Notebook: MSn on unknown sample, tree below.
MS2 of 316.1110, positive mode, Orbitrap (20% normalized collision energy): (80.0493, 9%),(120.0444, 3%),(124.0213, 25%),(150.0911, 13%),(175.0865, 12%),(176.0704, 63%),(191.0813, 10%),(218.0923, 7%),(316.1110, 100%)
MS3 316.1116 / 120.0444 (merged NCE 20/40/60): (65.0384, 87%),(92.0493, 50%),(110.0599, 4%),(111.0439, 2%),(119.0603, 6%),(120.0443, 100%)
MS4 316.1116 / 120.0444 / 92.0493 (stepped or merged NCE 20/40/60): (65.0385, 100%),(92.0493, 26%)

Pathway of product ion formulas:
C16H18N3O2S+, minus C9H12N2OS gives C7H6NO+, minus CO gives C6H6N+
{"adduct": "[M+H]+", "formula": "C16H17N3O2S", "name": "N-[4-({2-[(3-methyl-2-thienyl)methylene]hydrazino}carbonyl)phenyl]propanamide", "smiles": "C(=O)(NN=Cc1sccc1C)c1ccc(NC(=O)CC)cc1"}
